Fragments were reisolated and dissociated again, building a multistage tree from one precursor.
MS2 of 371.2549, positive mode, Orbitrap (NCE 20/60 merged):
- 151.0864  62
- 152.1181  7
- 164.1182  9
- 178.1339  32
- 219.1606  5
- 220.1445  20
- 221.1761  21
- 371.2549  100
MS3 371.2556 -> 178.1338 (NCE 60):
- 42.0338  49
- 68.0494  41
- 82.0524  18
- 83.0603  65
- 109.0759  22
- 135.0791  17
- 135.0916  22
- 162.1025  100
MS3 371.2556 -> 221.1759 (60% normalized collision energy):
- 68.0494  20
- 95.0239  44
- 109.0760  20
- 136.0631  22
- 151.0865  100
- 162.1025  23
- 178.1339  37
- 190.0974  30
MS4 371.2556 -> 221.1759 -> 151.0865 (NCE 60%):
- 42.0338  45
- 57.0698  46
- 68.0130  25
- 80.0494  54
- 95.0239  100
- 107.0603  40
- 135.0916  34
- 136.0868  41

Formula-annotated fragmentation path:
C20H31N6O+ -(C10H15N3O)-> C10H16N3+
C20H31N6O+ -(C8H10N2O)-> C12H21N4+
The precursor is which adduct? [M+H]+
Provide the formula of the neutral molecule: C20H30N6O
Deduced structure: CC(C)(C)c1[nH]ncc1C(=O)N1CCN(c2cc(C)nc(C(C)C)n2)CC1
